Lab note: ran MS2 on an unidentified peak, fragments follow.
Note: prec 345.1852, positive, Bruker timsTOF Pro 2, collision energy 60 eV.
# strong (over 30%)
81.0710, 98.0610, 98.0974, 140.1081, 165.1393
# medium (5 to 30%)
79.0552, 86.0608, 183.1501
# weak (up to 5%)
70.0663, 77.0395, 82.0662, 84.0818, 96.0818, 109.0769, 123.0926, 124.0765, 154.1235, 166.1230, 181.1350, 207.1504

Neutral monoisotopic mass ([M+H]+): 345.1852 - 1.0073 = 344.1779 Da
Formula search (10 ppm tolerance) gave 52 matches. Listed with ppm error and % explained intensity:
C16H26ClFN4O 0.0 ppm, 100%
C17H24N6S -1.1 ppm, 100%
C14H22F2N6O2 +2.0 ppm, 100%
C16H28N2O4S +2.7 ppm, 100%
C17H21FN6O +5.3 ppm, 100%
C16H28N2O4S or C17H24N6S? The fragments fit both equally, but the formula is C16H28N2O4S (+2.7 ppm, RDBE 4).
MS2 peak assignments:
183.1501 C10H19N2O+, loss of C6H10O3S
165.1393 C10H17N2+, loss of C6H12O4S
140.1081 C8H14NO+, loss of C8H15NO3S
109.0769 C6H9N2+, loss of C10H20O4S
98.0974 C6H12N+, loss of C10H17NO4S
98.0610 C5H8NO+, loss of C11H21NO3S
86.0608 C4H8NO+, loss of C12H21NO3S
81.0710 C6H9+, loss of C10H20N2O4S
79.0552 C6H7+, loss of C10H22N2O4S
All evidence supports C16H28N2O4S with the connectivity CC(C)(C)S(=O)(=O)CC(=O)N1CCCCC1CN1CCCC1=O.
Remember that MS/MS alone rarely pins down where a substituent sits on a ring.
